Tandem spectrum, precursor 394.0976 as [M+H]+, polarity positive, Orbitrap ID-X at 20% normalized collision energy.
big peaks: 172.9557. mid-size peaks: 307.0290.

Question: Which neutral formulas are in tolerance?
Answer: C10H24ClN5O5S2 (-1.1 ppm), C20H21Cl2NO3 (+1.2 ppm), C10H22Cl2FN7O2S (-3.4 ppm), C22H11F4N3 (+3.6 ppm), C14H16ClN9OS (+4.1 ppm); 86 CHNOPSFCl formulas within 5 ppm
Question: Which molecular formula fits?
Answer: C20H21Cl2NO3
Question: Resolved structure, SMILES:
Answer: Cc1cc(OC(=O)c2ccc(Cl)cc2Cl)c(C)cc1CN1CCOCC1
